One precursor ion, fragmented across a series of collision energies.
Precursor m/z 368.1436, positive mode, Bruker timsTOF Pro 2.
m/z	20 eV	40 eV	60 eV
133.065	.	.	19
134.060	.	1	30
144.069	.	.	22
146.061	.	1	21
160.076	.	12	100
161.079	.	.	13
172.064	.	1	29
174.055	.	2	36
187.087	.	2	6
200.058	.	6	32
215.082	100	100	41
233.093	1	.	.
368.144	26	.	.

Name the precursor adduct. [M+H]+. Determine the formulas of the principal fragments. 215.082 C12H11N2O2+; 200.058 C11H8N2O2+; 172.064 C10H8N2O+; 144.069 C9H8N2+; 134.060 C8H8NO+. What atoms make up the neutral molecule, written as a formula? C20H21N3O2S. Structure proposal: COc1cccc(-c2nc(C(=O)N(C)c3cccc(SC)c3)c(C)[nH]2)c1.
